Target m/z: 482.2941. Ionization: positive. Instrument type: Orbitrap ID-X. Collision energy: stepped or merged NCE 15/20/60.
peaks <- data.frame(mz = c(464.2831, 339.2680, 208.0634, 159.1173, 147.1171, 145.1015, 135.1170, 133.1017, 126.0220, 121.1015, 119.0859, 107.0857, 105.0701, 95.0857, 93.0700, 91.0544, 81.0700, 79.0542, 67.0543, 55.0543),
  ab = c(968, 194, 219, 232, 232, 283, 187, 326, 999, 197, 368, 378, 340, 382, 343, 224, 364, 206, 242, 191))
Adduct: [M+H-H2O]+
Formula: C26H45NO6S
Fragments: 464.2831 C26H42NO4S+; 126.0220 C2H8NO3S+; 119.0859 C9H11+; 107.0857 C8H11+; 105.0701 C8H9+; 95.0857 C7H11+; 93.0700 C7H9+; 81.0700 C6H9+
Class: Steroids and steroid derivatives / Bile acids, alcohols and derivatives
Np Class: Terpenoids / Steroids / Cholane steroids
Smiles: CC(CCC(=O)NCCS(=O)(=O)O)C1CCC2C3C(O)CC4CC(O)CCC4(C)C3CCC12C
